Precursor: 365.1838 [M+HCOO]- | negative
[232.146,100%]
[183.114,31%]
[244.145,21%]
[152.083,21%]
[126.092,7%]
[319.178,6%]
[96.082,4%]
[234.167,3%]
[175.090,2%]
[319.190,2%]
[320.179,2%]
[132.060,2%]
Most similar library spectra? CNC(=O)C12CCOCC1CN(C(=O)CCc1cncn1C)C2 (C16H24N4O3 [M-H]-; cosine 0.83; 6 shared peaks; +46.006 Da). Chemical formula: C16H24N4O3. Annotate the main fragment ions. 244.145 C14H18N3O-, 232.146 C13H18N3O-, 183.114 C9H15N2O2-, 152.083 C7H10N3O-, 126.092 C7H12NO-. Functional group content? amide; pyrrolidine; pyrazole. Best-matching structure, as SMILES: c1cn(C)nc1CCC(=O)N1CC2COCCC2(C(=O)NC)C1. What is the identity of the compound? (3aR,7aR)-N-methyl-2-[3-(1-methyl-1H-pyrazol-3-yl)propanoyl]-octahydropyrano[3,4-c]pyrrole-7a-carboxamide. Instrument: Bruker timsTOF Pro 2. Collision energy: 40 eV. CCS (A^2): 181.0.
